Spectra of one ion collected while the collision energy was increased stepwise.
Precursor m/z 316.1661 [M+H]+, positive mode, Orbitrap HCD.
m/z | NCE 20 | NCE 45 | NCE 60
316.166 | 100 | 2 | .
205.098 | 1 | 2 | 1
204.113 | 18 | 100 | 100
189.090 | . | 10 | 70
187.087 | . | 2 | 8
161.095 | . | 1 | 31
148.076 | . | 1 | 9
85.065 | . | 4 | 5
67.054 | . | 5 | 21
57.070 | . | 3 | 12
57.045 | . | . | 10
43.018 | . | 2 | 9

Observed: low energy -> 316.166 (C17H22N3O3+) base peak; high energy -> 204.113 (C11H14N3O+) base peak.
{"fragments": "204.113 C11H14N3O+; 189.090 C10H11N3O+; 161.095 C9H11N3+; 67.054 C5H7+; 57.070 C4H9+", "formula": "C17H21N3O3", "smiles": "COc1cccc(-c2cc(NC(=O)C3CCOCC3)n(C)n2)c1"}
